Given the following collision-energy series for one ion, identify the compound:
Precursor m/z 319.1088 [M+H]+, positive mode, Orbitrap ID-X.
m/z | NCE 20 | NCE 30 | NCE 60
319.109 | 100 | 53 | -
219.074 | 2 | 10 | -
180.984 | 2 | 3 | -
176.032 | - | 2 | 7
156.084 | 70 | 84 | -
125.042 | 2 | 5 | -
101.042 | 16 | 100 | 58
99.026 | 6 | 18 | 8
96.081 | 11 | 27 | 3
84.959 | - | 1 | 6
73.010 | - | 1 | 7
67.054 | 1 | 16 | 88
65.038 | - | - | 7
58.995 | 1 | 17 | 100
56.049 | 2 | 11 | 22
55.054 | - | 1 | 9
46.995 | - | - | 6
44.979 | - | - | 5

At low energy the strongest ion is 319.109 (C14H18F3N2OS+), but at high energy 58.995 (C2H3S+) outgrows it.
FRAGMENTS: 156.084 C8H14NS+, 101.042 C5H9S+, 99.026 C5H7S+, 96.081 C6H10N+, 67.054 C5H7+, 58.995 C2H3S+, 56.049 C3H6N+
FORMULA: C14H17F3N2OS
SMILES: C1(Oc2ccnc(C(F)(F)F)c2)CN(C2CCSCC2)C1
